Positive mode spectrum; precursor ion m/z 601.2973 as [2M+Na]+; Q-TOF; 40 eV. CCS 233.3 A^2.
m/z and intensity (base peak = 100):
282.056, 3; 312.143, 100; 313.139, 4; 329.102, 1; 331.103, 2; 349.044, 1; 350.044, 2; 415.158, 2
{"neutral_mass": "289.1539", "formula": "C14H19N5O2", "fragments": "312.143 C14H19N5NaO2+"}
